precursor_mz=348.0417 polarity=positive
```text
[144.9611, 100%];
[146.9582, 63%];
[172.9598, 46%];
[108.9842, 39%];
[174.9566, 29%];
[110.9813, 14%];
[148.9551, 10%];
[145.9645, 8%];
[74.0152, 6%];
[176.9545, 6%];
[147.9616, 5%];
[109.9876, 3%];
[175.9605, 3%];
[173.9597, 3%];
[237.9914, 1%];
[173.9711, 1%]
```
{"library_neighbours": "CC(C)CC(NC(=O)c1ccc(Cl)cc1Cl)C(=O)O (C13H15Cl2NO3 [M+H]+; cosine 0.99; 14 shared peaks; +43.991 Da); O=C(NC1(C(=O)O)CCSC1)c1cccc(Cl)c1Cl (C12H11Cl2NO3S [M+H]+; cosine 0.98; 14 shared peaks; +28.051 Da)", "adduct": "[M+H]+", "formula": "C15H11Cl2N5O", "precursor_ion": "C15H12Cl2N5O+", "fragments": "144.9611 C6H3Cl2+; 108.9842 C6H2Cl+; 74.0152 C6H2+", "smiles": "Cc1ccc(-n2nccc2NC(=O)c2cc(Cl)ccc2Cl)nn1", "name": "2,5-dichloro-N-[1-(6-methylpyridazin-3-yl)-1H-pyrazol-5-yl]benzamide", "instrument": "Bruker timsTOF Pro 2", "collision_energy": "60 eV", "ccs": "175.0"}
